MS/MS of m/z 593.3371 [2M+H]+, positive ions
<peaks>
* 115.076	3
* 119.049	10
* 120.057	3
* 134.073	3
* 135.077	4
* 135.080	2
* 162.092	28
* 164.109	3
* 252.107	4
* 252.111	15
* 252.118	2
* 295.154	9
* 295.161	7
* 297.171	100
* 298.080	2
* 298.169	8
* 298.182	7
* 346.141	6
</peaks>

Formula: C17H20N4O
Fragments: 297.171 C17H21N4O+, 295.154 C17H19N4O+, 252.111 C15H14N3O+, 162.092 C10H12NO+, 119.049 C8H7O+
Smiles: c1c(CN2CCc3cncnc3C2)cccc1C(=O)N(C)C
Instrument: Bruker timsTOF Pro 2
Collision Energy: 40 eV
Ccs: 230.7
